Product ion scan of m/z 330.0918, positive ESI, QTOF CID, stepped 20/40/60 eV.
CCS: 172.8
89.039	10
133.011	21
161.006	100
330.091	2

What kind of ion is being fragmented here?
[M+H]+
Theoretical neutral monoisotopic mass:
329.0834
Which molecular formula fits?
C16H15N3O3S
Ion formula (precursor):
C16H16N3O3S+
Translate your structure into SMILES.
c1ccc2scc(C(=O)N3CC(O)CC3c3nc(C)no3)c2c1
